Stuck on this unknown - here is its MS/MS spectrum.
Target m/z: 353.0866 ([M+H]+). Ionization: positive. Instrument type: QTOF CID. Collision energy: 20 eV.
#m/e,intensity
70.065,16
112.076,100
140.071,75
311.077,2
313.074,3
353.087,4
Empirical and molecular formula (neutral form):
C16H21BrN2O2
Please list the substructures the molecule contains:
amide; benzene ring; pyrrolidine; aryl bromide
SMILES:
CC(=O)N1CCCC1C(=O)NC(C)Cc1ccc(Br)cc1
